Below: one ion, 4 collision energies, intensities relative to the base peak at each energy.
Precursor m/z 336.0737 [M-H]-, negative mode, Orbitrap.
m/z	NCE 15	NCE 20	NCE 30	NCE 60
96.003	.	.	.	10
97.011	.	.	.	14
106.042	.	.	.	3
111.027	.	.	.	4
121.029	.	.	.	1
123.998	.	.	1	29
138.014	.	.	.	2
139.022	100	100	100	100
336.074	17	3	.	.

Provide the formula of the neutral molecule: C16H19NO3S2
Structure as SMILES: c1ccc(CS(=O)(=O)NCCc2ccc(C(C)=O)s2)cc1C
